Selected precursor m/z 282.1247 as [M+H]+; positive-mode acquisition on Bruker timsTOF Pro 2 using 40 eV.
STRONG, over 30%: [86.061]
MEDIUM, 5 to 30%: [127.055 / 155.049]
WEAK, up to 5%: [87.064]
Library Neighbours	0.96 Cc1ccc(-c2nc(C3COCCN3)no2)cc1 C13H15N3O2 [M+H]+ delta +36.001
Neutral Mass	281.1164
Candidate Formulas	C14H20NO3P (-2.3 ppm), C8H17ClFN7O (+2.5 ppm), C16H15N3O2 (+3.5 ppm), C8H20ClN7S (-5.4 ppm), C11H21FNO4P (-6.4 ppm); 21 CHNOPSFCl formulas within 10 ppm
Formula	C16H15N3O2
Smiles	c1ccc2c(-c3nc(C4COCCN4)no3)cccc2c1
